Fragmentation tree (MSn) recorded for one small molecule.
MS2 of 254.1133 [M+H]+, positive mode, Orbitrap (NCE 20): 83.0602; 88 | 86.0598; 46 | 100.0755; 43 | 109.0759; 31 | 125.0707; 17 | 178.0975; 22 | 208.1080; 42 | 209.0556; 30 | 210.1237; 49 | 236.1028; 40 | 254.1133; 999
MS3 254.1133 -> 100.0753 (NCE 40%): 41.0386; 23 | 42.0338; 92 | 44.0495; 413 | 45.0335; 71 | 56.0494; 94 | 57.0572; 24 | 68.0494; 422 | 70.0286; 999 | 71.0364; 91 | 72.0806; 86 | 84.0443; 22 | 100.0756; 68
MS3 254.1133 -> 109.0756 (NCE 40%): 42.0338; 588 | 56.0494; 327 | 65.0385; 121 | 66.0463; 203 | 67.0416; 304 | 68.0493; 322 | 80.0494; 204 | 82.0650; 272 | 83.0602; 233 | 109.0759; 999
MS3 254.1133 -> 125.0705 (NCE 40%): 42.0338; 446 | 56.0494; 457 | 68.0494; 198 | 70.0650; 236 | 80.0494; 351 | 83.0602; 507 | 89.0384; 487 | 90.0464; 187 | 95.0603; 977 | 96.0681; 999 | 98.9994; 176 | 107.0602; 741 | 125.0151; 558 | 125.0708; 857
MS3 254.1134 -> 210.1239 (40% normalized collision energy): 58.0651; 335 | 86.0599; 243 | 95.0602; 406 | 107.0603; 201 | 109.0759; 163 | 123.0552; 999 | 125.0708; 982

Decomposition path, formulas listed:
C11H16N3O4+ -(C6H6N2O3)-> C5H10NO+
C11H16N3O4+ -(C5H7NO4)-> C6H9N2+
C11H16N3O4+ -(C5H7NO3)-> C6H9N2O+
C11H16N3O4+ -(CO2)-> C10H16N3O2+
1. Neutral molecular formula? C11H15N3O4
2. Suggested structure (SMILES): CCN1C(=O)COC(C(=O)O)C1c1ccnn1C
